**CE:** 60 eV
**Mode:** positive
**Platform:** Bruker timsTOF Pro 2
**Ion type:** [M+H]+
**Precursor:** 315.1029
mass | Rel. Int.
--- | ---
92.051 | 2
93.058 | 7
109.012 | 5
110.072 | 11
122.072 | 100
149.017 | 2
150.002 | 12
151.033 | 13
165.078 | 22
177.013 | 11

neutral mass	314.0950
formula	C14H14N6OS
groups	urea, benzene ring, thiazole
name	1-(1,3-benzothiazol-2-yl)-3-({5H,6H,7H-pyrrolo[2,1-c][1,2,4]triazol-3-yl}methyl)urea
smiles	O=C(NCc1nnc2n1CCC2)Nc1nc2ccccc2s1
